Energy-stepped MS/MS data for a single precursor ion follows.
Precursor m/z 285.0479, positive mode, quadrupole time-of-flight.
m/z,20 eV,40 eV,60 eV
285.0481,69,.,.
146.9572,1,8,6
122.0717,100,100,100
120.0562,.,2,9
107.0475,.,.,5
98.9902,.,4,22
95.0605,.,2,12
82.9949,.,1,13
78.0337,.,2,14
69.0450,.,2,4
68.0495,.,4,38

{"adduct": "[M+H]+", "fragments": "122.0717 C6H8N3+, 95.0605 C5H7N2+, 82.9949 C4H3S+, 68.0495 C4H6N+", "formula": "C10H12N4O2S2", "smiles": "O=S(=O)(NC1CCCn2ncnc21)c1cccs1"}
